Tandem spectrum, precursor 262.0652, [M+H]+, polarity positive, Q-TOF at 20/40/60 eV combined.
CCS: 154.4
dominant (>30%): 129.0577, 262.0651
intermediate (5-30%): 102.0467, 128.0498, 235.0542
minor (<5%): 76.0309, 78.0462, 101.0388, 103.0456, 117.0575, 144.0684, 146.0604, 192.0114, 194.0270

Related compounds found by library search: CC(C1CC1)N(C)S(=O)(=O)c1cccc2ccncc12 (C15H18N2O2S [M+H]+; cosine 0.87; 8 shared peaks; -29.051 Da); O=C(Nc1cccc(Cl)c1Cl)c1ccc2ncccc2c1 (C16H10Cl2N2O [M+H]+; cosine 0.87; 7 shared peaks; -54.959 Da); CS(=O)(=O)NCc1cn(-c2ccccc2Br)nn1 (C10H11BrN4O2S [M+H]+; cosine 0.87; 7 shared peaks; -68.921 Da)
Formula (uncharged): C12H11N3O2S
Peak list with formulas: 235.0542 C11H11N2O2S+, 129.0577 C9H7N+, 128.0498 C9H6N+
Structure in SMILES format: CC(C#N)NS(=O)(=O)c1cccc2ncccc12
